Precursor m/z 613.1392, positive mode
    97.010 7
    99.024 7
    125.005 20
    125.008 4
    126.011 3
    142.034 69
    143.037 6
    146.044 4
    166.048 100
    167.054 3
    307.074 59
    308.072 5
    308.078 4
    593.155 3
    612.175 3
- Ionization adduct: [2M+H]+
- Which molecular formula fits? C12H13F3N2O2S
- PRECURSOR_FORMULA: C24H27F6N4O4S2+
- Assign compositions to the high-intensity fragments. 166.048 C6H7F3NO+, 97.010 C5H5S+
- Which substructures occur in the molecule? amide, lactam, thiophene, trifluoromethyl
- SMILES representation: Cc1ccc(C(=O)NC2CC(=O)N(CC(F)(F)F)C2)s1
- Identify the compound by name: 5-methyl-N-[5-oxo-1-(2,2,2-trifluoroethyl)pyrrolidin-3-yl]thiophene-2-carboxamide
- Instrument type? Bruker timsTOF Pro 2
- Energy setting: stepped 20/40/60 eV
- Collision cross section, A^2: 224.7
